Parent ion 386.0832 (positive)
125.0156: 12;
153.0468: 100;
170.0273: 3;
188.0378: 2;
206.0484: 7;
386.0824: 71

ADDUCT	[M+H]+
CANDIDATE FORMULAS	C15H19N3O5S2 (-1.8 ppm), C17H20ClNO5S (+2.2 ppm), C12H24Cl2F2NO4P (-7.5 ppm); 164 CHNOPSFCl formulas within 10 ppm
FORMULA	C17H20ClNO5S
PRECURSOR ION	C17H21ClNO5S+
NAME	2-[2-(2-chlorophenyl)-2-methylpropanoyl]-5,5-dioxo-5lambda6-thia-2-azaspiro[3.4]octane-8-carboxylic acid
SMILES	CC(C)(C(=O)N1CC2(C1)C(C(=O)O)CCS2(=O)=O)c1ccccc1Cl
INSTRUMENT	Bruker timsTOF Pro 2
COLLISION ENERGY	20 eV
CCS	179.8
